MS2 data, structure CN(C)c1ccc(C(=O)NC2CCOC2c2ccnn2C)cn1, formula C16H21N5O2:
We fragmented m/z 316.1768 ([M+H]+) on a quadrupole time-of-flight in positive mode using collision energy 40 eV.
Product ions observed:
(94.065;11)
(121.076;4)
(149.071;100)
(151.087;11)
Ion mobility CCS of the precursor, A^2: 179.8
